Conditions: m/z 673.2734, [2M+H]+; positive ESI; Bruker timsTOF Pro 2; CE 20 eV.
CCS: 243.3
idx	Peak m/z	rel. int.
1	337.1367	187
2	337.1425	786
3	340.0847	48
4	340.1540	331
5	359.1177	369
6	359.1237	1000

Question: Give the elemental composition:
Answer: C17H16N6O2
